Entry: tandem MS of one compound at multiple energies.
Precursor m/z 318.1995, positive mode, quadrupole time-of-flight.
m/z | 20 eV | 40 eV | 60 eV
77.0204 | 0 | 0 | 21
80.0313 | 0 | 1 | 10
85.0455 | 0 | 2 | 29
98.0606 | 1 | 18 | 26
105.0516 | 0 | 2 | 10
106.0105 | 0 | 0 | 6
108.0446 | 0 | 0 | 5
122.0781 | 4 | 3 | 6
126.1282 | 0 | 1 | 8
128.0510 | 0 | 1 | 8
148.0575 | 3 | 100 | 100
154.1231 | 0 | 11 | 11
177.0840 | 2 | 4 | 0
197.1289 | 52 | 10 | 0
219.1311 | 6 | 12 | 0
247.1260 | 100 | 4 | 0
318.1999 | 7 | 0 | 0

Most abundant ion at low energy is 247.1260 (C11H17F2N2O2+); at high energy it is 148.0575 (C6H8F2NO+).
Q: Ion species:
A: [M+H]+
Q: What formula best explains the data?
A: C15H25F2N3O2
Q: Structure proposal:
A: CC(C)(CNC(=O)N1CCCC1C(F)F)C(=O)N1CCCC1
